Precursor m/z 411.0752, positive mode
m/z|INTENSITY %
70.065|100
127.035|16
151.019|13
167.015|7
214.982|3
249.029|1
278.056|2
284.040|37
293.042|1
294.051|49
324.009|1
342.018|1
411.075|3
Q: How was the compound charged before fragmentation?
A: [M+H]+
Q: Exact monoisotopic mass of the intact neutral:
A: 410.0683
Q: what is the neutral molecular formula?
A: C17H16F2N4O2S2
Q: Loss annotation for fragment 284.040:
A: C7H5F2
Q: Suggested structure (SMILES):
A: O=S(=O)(c1cccn2c(SCc3cc(F)cc(F)c3)nnc12)N1CCCC1
Q: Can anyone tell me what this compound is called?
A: 1-[(3-{[(3,5-DIFLUOROPHENYL)METHYL]SULFANYL}-[1,2,4]TRIAZOLO[4,3-A]PYRIDIN-8-YL)SULFONYL]PYRROLIDINE
Q: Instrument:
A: Orbitrap ID-X
Q: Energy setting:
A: NCE 45%
